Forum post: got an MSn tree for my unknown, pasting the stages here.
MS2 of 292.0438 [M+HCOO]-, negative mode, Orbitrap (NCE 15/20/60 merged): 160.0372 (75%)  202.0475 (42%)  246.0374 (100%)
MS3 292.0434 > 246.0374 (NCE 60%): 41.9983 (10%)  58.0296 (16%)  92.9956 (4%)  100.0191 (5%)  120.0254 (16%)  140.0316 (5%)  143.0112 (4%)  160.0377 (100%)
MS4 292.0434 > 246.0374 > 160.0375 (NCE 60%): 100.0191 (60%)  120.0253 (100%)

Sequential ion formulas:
C11H9F3NO5- -(CH2O2)-> C10H7F3NO3- -(C3H2O3)-> C7H5F3N-
{"formula": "C10H8F3NO3", "name": "3-acetamido-5-(trifluoromethyl)benzoic acid", "smiles": "c1c(NC(C)=O)cc(C(=O)O)cc1C(F)(F)F"}
